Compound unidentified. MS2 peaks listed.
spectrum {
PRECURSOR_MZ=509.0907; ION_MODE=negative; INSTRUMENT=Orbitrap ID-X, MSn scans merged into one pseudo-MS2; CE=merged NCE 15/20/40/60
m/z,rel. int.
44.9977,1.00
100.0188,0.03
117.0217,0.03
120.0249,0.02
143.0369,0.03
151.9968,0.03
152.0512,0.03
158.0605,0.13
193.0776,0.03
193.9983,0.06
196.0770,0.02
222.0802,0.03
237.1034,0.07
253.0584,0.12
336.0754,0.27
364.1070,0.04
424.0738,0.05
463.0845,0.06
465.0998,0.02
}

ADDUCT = [M+HCOO]-
PRECURSOR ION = C22H17F4N4O4S-
FORMULA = C21H16F4N4O2S
SMILES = CNC(=O)c1ccc(N2C(=S)N(c3ccc(C#N)c(C(F)(F)F)c3)C(=O)C2(C)C)cc1F
NAME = Enzalutamide
